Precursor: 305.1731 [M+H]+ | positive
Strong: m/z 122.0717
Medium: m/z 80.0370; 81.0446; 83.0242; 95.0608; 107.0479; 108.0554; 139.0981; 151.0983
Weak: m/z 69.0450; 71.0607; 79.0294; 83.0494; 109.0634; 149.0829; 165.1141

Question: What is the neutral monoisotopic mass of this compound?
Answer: 304.1648
Question: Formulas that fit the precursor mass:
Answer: C13H25ClN4O2 (-2.6 ppm), C14H20N6O2 (+3.5 ppm), C11H24N6O2S (-7.6 ppm); 22 CHNOPSFCl formulas within 10 ppm
Question: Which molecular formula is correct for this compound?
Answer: C14H20N6O2
Question: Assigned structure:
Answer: Cc1noc(C2OCCC2CNc2ccnc(N(C)C)n2)n1
Question: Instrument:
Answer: Bruker timsTOF Pro 2
Question: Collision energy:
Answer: 60 eV
Question: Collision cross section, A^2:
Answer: 171.0
